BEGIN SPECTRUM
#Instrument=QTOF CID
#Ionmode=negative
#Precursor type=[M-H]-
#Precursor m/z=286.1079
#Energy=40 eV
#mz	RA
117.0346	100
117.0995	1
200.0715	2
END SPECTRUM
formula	C16H17NO4
precursor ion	C16H16NO4-
smiles	c1cccc2occ(C(=O)N(CC(C)C(=O)O)C3CC3)c12
